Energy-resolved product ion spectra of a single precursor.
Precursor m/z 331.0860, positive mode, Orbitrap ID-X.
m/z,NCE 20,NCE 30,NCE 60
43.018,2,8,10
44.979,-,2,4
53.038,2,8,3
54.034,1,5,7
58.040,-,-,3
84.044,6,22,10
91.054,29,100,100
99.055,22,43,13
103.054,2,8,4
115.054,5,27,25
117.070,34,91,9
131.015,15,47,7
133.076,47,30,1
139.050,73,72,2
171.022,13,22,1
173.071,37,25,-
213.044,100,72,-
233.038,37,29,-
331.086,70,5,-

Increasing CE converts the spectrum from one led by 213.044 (C7H9N4O2S+) to one led by 91.054 (C7H7+).
Question: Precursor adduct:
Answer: [M+H]+
Question: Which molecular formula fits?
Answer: C15H14N4O3S
Question: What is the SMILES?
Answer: Cc1cc(NC(=O)CSc2nnc(Cc3ccccc3)o2)no1
